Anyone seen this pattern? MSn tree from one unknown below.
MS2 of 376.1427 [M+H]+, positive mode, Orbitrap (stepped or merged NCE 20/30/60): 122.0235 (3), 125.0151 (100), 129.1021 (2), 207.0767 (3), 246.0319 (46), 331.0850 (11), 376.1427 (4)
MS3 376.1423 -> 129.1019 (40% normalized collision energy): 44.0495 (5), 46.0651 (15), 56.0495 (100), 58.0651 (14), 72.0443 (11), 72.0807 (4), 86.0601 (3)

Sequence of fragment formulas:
C19H23ClN3O3+ -(C13H10ClNO2)-> C6H13N2O+
{"formula": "C19H22ClN3O3", "smiles": "O=c1ccc(C(=O)N(CC)CC(=O)N(C)C)cn1Cc1ccccc1Cl"}
